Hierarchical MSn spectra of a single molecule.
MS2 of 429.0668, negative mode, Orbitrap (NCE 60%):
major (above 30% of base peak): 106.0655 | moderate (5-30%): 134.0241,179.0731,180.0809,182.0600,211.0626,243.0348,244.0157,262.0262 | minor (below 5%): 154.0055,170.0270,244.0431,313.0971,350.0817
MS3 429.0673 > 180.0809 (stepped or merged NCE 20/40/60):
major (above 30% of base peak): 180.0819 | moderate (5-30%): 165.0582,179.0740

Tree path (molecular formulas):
C21H18ClN2O4S- -(C8H8ClNO4S)-> C13H10N-
What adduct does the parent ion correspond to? [M-H]-
Anyone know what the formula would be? C21H19ClN2O4S
Resolved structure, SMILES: COc1ccc(NC(=O)c2ccc(Cl)c(S(=O)(=O)Nc3cccc(C)c3)c2)cc1
